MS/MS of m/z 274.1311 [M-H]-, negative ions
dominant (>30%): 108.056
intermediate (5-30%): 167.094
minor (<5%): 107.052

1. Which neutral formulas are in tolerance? C13H17N5O2 (+0.6 ppm), C10H21ClF3N3 (+2.8 ppm), C8H20F3N5S (-2.8 ppm), C11H16F3N5 (+9.4 ppm); 12 CHNOPSFCl formulas within 10 ppm
2. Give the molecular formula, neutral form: C13H17N5O2
3. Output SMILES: Cc1[nH]ccc1C(=O)NCC1CCC(c2ncn[nH]2)O1
4. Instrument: Bruker timsTOF Pro 2
5. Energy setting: 60 eV
6. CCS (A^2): 168.3
